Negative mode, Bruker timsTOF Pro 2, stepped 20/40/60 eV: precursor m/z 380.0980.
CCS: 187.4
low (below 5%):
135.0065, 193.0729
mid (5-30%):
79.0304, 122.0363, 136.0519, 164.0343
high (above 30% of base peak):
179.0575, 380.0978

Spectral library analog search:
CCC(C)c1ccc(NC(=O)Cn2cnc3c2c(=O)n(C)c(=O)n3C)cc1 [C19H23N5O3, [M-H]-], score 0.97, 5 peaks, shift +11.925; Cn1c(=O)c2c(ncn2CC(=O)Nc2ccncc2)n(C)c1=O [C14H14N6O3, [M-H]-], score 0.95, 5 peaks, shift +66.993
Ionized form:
[M-H]-
Formula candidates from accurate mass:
C13H23F4NO3S2 (-0.7 ppm), C16H14F3N5O3 (+1.1 ppm), C14H16FN7O3S (+8.8 ppm); 130 CHNOPSFCl formulas within 10 ppm
Give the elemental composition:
C16H14F3N5O3
Precursor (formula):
C16H13F3N5O3-
Assign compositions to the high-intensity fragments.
193.0729 C8H9N4O2-; 179.0575 C7H7N4O2-
Structure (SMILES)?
Cn1c(=O)c2c(ncn2CC(=O)Nc2ccc(C(F)(F)F)cc2)n(C)c1=O
Best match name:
2-(1,3-dimethyl-2,6-dioxo-2,3,6,7-tetrahydro-1H-purin-7-yl)-N-[4-(trifluoromethyl)phenyl]acetamide
